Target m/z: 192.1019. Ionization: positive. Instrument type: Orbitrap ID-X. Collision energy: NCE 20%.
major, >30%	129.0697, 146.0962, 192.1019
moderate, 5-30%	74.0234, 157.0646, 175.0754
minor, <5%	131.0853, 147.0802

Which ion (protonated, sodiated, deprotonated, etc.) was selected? [M+H]+
MONOISOTOPIC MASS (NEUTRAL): 191.0946
Which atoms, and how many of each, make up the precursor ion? C11H14NO2+
Neutral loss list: CH2O2 (formic acid (or H2O + CO)) to 146.0962
Formula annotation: C11H13NO2
Exam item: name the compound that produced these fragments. (2R,5R)-5-Phenylpyrrolidine-2-carboxylic acid
Structure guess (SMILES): O=C(O)C1CCC(c2ccccc2)N1
